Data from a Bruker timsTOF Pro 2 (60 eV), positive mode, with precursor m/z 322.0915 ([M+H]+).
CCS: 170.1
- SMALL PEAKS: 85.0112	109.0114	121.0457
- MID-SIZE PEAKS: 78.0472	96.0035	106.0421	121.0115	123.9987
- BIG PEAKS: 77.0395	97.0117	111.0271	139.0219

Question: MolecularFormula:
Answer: C16H16FNO3S
Question: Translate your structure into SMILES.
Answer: CCc1ccsc1C(=O)NCC(C(=O)O)c1ccc(F)cc1
